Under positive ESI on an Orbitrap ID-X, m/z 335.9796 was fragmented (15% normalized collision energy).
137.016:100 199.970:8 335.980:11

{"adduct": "[M+H]+", "neutral_mass": "334.9728", "formula": "C13H10BrN3OS", "fragments": "199.970 C7H7BrNO+; 137.016 C6H5N2S+", "smiles": "C(=O)(NC(=S)Nc1ccccn1)c1ccccc1Br"}
